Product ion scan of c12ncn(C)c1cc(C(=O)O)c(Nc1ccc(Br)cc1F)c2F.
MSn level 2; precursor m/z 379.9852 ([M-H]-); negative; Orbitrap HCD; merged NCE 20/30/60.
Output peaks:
m/z 78.9183 <100>(Br-) 221.0391 <2> 236.0625 <4>(C14H7FN3-) 280.9592 <3> 300.9652 <30> 315.9880 <78>(C14H8BrFN3-) 320.9716 <4> 335.9946 <10>(C14H9BrF2N3-) 379.9839 <19>(C15H9BrF2N3O2-)
